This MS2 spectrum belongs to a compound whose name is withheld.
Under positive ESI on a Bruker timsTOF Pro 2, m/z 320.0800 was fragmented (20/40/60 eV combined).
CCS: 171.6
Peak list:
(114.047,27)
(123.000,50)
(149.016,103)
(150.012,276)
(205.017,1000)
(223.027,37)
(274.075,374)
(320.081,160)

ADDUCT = [M+H]+
NEUTRAL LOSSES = CH2O2 (formic acid (or H2O + CO)) to 274.075
FORMULA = C15H14ClN3O3
SMILES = C1(C(=O)O)CCCN1C(=O)c1cc(-c2ccccc2Cl)[nH]n1
